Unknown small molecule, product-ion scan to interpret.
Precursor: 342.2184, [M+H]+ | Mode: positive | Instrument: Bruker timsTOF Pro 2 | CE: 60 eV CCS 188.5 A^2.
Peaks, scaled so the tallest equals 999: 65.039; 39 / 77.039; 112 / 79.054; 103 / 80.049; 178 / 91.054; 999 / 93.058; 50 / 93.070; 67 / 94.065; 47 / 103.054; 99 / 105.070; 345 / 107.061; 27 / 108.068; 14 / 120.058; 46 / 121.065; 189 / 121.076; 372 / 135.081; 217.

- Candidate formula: C20H27N3O2
- SMILES: c1cccc(C(NC(=O)N(C)Cc2ccncc2)C(C)(C)C)c1OC
